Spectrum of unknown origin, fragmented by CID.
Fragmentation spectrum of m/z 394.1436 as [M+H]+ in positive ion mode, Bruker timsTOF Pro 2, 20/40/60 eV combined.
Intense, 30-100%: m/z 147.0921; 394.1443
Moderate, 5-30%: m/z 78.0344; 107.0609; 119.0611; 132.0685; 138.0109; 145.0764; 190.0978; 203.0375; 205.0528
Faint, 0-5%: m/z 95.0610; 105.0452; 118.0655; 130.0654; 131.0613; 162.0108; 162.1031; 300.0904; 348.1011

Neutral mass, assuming [M+H]+: 394.1436 - 1.0073 = 393.1363 Da.
The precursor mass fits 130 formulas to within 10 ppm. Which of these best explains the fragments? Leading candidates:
C16H17F2N7O3 +0.6 ppm, 100%
C17H21FN5O3P -0.7 ppm, 100%
C21H20ClN5O +1.7 ppm, 100%
C19H19N7OS -2.2 ppm, 100%
C20H20N5O2P +2.2 ppm, 100%
Equal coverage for C21H20ClN5O and C16H17F2N7O3 in the MS/MS; the formula we report is C21H20ClN5O (+1.7 ppm, RDBE 14).
Main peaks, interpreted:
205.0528 C11H10ClN2+, loss of C10H11N3O
190.0978 C10H12N3O+, loss of C11H9ClN2
147.0921 C9H11N2+, loss of C12H10ClN3O
107.0609 C6H7N2+, loss of C15H14ClN3O
78.0344 C5H4N+, loss of C16H17ClN4O
With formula C21H20ClN5O, the structure that explains the spectrum is Cc1cc(C(=O)NC2CCN(c3ccccn3)C2)nc(-c2ccc(Cl)cc2)n1.
